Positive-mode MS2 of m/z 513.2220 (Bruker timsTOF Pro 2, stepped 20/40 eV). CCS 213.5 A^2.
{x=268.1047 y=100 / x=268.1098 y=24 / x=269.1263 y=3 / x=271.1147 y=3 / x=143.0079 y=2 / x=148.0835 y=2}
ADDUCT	[2M+Na]+
FORMULA	C13H15N3O2
